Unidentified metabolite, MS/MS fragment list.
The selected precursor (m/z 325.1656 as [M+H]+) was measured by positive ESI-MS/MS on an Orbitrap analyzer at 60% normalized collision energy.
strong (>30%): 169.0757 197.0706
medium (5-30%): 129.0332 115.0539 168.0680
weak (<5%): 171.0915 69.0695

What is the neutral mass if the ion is [M+H]+? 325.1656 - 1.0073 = 324.1583 Da.
Note: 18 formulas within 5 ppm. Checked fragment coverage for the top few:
C18H20N4O2 -0.9 ppm, 100%
C9H22FN8O2P -1.3 ppm, 88%
C11H17FN10O +3.8 ppm, 100%
Rather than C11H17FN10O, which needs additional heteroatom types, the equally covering C18H20N4O2 is selected (-0.9 ppm, RDBE 11).
My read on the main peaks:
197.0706 C12H9N2O+, loss of C6H12N2O
169.0757 C11H9N2+, loss of C7H12N2O2
168.0680 C11H8N2+, loss of C7H13N2O2
129.0332 C9H5O+, loss of C9H16N4O
Final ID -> Cc1ccc(-c2ccc(C(=O)NC3CCC(C(N)=O)C3)cc2)nn1 | C18H20N4O2
Can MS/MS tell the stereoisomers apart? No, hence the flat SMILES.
